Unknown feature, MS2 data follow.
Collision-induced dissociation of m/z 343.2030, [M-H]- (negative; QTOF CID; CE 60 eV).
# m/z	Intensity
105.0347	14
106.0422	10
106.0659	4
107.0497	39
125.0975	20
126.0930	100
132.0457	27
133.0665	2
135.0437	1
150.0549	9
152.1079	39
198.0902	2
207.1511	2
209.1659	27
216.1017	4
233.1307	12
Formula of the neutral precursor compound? C20H28N2O3. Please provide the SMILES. Cc1ccc(O)c(C(=O)N2CCC(NC(=O)C3CCCCC3)CC2)c1. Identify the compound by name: N-[1-(2-hydroxy-5-methylbenzoyl)piperidin-4-yl]cyclohexanecarboxamide.
